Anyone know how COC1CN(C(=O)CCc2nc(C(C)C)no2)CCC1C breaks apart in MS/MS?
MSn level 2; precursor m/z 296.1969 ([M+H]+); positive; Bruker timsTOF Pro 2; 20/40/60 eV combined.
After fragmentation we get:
strong (>30%): 296.1973 [C15H26N3O3+] 125.0353 [C5H5N2O2+] 212.1291 167.0823 [C8H11N2O2+] 98.0972 [C6H12N+]
medium (5-30%): 130.1234 [C7H16NO+] 264.1713 [C14H22N3O2+] 180.1027
weak (<5%): 81.0706 [C6H9+] 100.0401 [C4H6NO2+] 152.1078 [C9H14NO+] 184.1340 [C10H18NO2+] 184.1096 [C8H14N3O2+]
